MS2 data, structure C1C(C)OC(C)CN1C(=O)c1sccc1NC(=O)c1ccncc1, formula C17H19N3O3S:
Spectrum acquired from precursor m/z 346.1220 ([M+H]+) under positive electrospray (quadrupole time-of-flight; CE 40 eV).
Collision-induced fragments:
203.028 7 C10H7N2OS+
231.023 100 C11H7N2O2S+
